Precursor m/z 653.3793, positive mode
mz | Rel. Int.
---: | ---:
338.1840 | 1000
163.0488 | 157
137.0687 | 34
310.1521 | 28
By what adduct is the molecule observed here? [2M+Na]+. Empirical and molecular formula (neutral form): C18H25N3O2. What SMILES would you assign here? O=C(NCC1(Cc2ccccc2)CCC1)NC1CCCNC1=O. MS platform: Bruker timsTOF Pro 2. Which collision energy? 60 eV. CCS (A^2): 256.1.
